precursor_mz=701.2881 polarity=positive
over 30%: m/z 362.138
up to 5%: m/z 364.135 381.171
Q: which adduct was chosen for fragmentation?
[2M+Na]+
Calculate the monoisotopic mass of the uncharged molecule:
339.1482
Neutral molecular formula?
C17H22FNO5
Instrument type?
Bruker timsTOF Pro 2
Energy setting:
20 eV
Collision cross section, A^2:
246.2
